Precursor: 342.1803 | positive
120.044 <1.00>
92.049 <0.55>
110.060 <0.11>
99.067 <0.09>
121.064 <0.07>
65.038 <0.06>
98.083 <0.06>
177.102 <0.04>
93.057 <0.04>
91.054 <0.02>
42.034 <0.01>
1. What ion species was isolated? [M+H]+
2. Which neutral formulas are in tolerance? C19H23N3O3 (-2.7 ppm), C10H25FN7O3P (-3.0 ppm), C11H25ClFN7O2 (-3.5 ppm), C12H23N9OS (-4.7 ppm); 19 CHNOPSFCl formulas within 5 ppm
3. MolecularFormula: C19H23N3O3
4. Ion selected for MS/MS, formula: C19H24N3O3+
5. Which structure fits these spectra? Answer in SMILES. Cc1cccc(OCC(=O)NCCCNC(=O)c2ccc(C)nc2)c1
6. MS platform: Orbitrap ID-X
7. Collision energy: NCE 60
